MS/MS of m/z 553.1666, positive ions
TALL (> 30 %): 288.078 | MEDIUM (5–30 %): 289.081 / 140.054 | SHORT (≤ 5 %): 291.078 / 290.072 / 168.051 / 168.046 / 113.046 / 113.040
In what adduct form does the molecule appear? [2M+Na]+. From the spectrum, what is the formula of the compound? C12H15N3O2S. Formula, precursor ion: C24H30N6NaO4S2+. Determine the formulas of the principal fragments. 288.078 C12H15N3NaO2S+. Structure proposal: c12sc(=O)n(Cc3noc(CC)n3)c1CCCC2. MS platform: Bruker timsTOF Pro 2. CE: 60 eV. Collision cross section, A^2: 232.8.
